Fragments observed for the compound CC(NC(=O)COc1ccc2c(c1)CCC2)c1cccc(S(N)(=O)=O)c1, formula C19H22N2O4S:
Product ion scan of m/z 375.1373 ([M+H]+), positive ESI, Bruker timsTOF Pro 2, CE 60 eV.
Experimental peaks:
Strong (above 30% of base peak)	77.039, 79.980, 91.054, 103.054, 104.062, 105.070, 115.055, 117.070
Medium (5-30%)	107.050, 119.086, 120.081, 147.081
